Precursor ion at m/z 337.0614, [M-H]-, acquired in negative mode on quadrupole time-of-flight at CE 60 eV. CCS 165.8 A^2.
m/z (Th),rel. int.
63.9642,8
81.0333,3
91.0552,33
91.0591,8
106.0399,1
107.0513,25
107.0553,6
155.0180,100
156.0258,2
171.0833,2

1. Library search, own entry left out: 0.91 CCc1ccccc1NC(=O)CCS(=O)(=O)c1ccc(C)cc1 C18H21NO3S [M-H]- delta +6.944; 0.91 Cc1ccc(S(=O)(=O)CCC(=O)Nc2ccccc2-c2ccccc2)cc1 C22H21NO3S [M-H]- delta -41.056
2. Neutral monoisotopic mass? 338.0685
3. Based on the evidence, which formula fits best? C13H14N4O5S
4. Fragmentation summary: 155.0180 C7H7O2S-, 107.0513 C7H7O-, 91.0552 C7H7-, 63.9642 O2S-
5. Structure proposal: Cc1cc(S(=O)(=O)Nc2cnn(CC(N)=O)c2)ccc1C(=O)O
